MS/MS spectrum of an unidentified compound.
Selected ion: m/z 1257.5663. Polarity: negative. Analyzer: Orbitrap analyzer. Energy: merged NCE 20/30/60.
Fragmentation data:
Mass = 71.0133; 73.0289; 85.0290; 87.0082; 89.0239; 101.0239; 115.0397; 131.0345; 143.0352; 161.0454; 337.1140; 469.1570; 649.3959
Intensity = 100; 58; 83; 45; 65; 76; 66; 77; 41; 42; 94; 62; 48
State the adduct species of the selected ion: [M+Cl]-
Based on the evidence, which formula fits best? C58H94O27
SMILES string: CC1OC(OC2C(OC(=O)C34CCC(C)(C)CC3C3=CCC5C6(C)CC(O)C(OC7OC(CO)C(O)C(O)C7O)C(C)(CO)C6CCC5(C)C3(C)CC4)OC(CO)C(O)C2O)C(O)C(OC2OCC(O)(CO)C2O)C1OC1OCC(O)C(O)C1O
Which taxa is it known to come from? Polygala japonica
